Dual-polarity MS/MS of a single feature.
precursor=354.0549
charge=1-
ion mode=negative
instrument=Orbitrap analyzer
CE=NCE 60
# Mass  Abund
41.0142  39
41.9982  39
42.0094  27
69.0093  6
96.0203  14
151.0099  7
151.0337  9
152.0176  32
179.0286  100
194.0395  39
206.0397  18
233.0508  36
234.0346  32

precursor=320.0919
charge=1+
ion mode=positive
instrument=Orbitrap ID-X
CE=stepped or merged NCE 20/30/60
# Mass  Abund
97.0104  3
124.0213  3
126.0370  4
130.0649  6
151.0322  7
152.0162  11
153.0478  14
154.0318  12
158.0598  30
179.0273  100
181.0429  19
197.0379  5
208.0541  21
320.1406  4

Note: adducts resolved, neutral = 319.0855 from 354.0549 as [M+Cl]-, 319.0846 from 320.0919 as [M+H]+.
Question: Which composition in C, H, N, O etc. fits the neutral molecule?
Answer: C12H13N7O2S
Question: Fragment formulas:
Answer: from the [M+H]+ precursor, 208.0541 C9H10N3OS+; 154.0318 C7H8NOS+; 152.0162 C7H6NOS+; 126.0370 C6H8NS+; 124.0213 C6H6NS+
Question: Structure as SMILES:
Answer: Cc1noc(CNC(=O)c2c(-n3cnnn3)sc(C)c2C)n1
